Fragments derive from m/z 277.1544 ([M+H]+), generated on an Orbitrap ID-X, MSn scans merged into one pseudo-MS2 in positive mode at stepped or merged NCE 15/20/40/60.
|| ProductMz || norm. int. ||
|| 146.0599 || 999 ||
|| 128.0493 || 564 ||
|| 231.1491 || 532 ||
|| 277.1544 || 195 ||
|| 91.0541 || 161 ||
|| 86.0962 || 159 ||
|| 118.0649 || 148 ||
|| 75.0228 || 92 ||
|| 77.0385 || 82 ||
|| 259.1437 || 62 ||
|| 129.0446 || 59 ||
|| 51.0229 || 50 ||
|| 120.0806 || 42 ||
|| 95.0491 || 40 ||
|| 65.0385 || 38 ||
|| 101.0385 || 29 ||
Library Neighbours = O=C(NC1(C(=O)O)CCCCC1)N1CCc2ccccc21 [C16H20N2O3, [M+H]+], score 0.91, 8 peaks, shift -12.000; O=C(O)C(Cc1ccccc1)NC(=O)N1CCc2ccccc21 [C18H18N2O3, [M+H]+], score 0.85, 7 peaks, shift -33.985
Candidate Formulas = C13H22F2N2S (-0.2 ppm), C15H20N2O3 (-1.0 ppm), C10H21ClN6O (+2.1 ppm); 7 CHNOPSFCl formulas within 5 ppm
Formula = C15H20N2O3
Fragments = 231.1491 C14H19N2O+; 146.0599 C9H8NO+; 128.0493 C9H6N+
Neutral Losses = CH2O2 (formic acid (or H2O + CO)) to 231.1491
Smiles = CC(C)CC(NC(=O)N1CCc2ccccc21)C(=O)O
Name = (Indoline-1-carbonyl)-L-leucine
